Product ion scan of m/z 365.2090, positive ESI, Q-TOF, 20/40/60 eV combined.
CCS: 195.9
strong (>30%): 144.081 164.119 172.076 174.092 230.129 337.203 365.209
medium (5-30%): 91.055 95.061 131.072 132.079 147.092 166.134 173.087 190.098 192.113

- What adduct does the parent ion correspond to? [M+H]+
- Predicted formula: C20H24N6O
- Main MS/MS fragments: 190.098 C10H12N3O+; 166.134 C9H16N3+; 164.119 C9H14N3+; 147.092 C9H11N2+; 132.079 C9H10N+; 131.072 C9H9N+; 95.061 C5H7N2+; 91.055 C7H7+
- Molecular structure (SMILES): Cc1cccc(-n2nnc(C(=O)N3CCCC(c4cc(C)n[nH]4)C3)c2C)c1
- Any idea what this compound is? 1-[5-methyl-1-(3-methylphenyl)-1H-1,2,3-triazole-4-carbonyl]-3-(3-methyl-1H-pyrazol-5-yl)piperidine
